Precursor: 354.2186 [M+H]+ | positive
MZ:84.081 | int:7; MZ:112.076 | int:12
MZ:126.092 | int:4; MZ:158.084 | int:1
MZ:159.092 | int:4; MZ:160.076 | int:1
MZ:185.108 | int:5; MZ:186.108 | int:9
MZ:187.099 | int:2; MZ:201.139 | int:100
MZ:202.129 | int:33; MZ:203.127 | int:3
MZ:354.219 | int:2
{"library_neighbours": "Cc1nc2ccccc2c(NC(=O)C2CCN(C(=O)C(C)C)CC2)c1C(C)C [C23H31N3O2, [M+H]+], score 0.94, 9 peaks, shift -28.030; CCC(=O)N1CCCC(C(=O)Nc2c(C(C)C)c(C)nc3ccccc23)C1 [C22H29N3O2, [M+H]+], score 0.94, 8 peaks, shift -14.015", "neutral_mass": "353.2103", "formula": "C21H27N3O2", "fragments": "201.139 C13H17N2+; 185.108 C12H13N2+; 159.092 C10H11N2+; 126.092 C7H12NO+; 112.076 C6H10NO+; 84.081 C5H10N+", "smiles": "CC(=O)N1CCC(C(=O)Nc2c(C(C)C)c(C)nc3ccccc23)CC1", "instrument": "Bruker timsTOF Pro 2", "collision_energy": "40 eV", "ccs": "189.7"}
